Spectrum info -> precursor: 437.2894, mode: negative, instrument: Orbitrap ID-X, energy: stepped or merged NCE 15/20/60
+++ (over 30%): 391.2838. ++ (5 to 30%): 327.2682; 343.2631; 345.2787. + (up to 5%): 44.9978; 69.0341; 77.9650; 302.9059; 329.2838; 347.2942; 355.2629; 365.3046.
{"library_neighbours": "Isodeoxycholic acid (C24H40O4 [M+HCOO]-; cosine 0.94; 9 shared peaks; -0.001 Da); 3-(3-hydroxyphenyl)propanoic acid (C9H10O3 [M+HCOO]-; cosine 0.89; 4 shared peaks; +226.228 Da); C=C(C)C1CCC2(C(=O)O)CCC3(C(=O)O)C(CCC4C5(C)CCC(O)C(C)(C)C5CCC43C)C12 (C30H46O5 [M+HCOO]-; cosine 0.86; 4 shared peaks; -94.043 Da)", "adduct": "[M+HCOO]-", "neutral_mass": "392.2927", "formula": "C24H40O4", "precursor_ion": "C25H41O6-", "np_class": "Terpenoids / Steroids / Cholane steroids", "name": "Deoxycholic acid", "smiles": "CC(CCC(=O)O)C1CCC2C3CCC4CC(O)CCC4(C)C3CC(O)C12C", "reported_from": "Homo sapiens"}
